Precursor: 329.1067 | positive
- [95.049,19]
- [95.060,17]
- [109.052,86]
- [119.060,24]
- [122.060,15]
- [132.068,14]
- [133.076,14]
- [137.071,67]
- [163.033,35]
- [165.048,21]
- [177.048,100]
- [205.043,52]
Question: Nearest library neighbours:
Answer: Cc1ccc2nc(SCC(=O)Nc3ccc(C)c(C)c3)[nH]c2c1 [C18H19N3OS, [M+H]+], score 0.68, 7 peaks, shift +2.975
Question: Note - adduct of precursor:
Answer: [M+H]+
Question: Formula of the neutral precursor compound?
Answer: C16H16N4O2S
Question: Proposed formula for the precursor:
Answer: C16H17N4O2S+
Question: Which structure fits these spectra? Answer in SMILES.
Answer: Cc1ccc(C=NNC(=O)CSc2nc3ccccc3n2C)o1
Question: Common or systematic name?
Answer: 2-[(1-methyl-1H-benzimidazol-2-yl)sulfanyl]-N'-[(5-methyl-2-furyl)methylene]acetohydrazide
Question: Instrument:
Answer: Orbitrap ID-X
Question: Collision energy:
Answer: NCE 60%
